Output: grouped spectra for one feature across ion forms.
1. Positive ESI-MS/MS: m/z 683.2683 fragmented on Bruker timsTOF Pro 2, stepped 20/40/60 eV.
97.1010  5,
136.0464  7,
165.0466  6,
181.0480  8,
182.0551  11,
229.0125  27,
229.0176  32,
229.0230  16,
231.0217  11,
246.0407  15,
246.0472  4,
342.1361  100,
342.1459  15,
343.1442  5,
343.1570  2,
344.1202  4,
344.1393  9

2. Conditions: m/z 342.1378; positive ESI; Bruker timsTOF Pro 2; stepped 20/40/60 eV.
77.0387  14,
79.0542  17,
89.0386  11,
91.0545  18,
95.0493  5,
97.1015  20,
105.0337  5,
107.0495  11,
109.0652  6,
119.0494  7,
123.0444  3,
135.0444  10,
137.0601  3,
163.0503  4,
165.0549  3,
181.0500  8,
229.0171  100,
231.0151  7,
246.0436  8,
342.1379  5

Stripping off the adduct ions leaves 341.1305 from 683.2683 as [2M+H]+; 341.1305 from 342.1378 as [M+H]+.
Formula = C16H23NO5S
Fragments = from the [M+H]+ precursor, 229.0171 C9H9O5S+; 97.1015 C7H13+; 91.0545 C7H7+; 79.0542 C6H7+; 77.0387 C6H5+
Smiles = c1cc(CC(=O)O)cc(S(=O)(=O)NCC2CCCC2C)c1OC
Name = 2-(4-methoxy-3-{[(2-methylcyclopentyl)methyl]sulfamoyl}phenyl)acetic acid
